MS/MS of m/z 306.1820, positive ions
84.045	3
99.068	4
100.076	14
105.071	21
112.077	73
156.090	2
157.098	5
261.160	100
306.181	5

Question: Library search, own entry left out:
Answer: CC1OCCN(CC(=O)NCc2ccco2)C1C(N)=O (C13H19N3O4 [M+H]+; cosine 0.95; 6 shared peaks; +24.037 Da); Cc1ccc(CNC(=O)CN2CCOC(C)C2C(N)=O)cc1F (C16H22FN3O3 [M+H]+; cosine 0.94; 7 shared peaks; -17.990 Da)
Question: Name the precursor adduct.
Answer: [M+H]+
Question: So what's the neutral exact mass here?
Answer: 305.1739
Question: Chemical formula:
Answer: C16H23N3O3
Question: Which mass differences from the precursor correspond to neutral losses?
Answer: CH3NO (formamide (or NH3 + CO)) to 261.160
Question: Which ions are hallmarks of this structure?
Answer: 100.076 = methylene-morpholinium
Question: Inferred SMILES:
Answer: Cc1ccc(CNC(=O)CN2CCOC(C)C2C(N)=O)cc1
Question: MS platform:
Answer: Bruker timsTOF Pro 2
Question: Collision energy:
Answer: 20/40/60 eV combined
Question: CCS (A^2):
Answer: 177.2
